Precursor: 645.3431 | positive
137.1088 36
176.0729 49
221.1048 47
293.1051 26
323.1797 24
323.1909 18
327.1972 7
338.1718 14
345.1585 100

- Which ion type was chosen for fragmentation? [2M+H]+
- MolecularFormula: C20H22N2O2
- Proposed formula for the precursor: C40H45N4O4+
- Tentative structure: Cc1ccccc1C1CC1NC(=O)c1ccc2c(c1)N(C)CCO2
- Instrument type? Bruker timsTOF Pro 2
- Energy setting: 20/40/60 eV combined
- Collision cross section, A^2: 247.1
